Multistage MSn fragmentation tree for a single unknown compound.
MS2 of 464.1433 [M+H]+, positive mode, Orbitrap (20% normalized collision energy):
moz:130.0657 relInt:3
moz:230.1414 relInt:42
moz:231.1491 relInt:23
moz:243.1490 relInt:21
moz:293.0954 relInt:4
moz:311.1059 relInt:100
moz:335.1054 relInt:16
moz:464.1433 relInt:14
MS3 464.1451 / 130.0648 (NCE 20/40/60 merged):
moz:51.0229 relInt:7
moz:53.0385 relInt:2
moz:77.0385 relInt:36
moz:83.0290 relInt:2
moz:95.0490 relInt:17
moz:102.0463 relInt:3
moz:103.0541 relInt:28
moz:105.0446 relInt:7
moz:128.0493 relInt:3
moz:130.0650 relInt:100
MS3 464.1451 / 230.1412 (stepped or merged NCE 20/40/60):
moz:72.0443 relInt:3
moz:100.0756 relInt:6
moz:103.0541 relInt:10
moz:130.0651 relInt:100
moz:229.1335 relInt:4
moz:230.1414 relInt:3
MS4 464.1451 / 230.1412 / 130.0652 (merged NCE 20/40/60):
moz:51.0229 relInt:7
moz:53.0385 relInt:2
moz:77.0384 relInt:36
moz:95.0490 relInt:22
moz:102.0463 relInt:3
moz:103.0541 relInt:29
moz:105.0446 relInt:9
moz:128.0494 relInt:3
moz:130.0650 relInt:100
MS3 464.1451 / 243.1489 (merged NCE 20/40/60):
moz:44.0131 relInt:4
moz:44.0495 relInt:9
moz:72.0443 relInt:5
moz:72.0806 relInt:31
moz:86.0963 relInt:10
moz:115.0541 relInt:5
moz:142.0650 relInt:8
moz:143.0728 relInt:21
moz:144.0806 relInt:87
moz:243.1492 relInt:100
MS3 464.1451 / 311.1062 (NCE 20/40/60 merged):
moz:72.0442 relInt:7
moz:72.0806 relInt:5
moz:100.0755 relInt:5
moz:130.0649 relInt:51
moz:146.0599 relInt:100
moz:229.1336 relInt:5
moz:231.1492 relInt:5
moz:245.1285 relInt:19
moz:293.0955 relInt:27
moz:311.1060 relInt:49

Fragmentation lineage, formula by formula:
C22H24F2N3O4S+, minus C13H16F2N2O4S gives C9H8N+
C22H24F2N3O4S+, minus C8H6F2NO3S gives C14H18N2O+, minus C5H10NO gives C9H8N+
1. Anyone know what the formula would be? C22H23F2N3O4S
2. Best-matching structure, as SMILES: CCN(CC)C(=O)Cn1cc(S(=O)(=O)CC(=O)Nc2ccc(F)cc2F)c2ccccc21
